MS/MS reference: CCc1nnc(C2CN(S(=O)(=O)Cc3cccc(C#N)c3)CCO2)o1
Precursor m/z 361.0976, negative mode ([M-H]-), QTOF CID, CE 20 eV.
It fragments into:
97.041	13	C4H5N2O-
116.050	8	C8H6N-
139.050	5	C6H7N2O2-
180.015	2
221.039	100	C10H9N2O2S-
238.099	13
293.093	5
361.098	50	C16H17N4O4S-
CCS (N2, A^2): 192.8
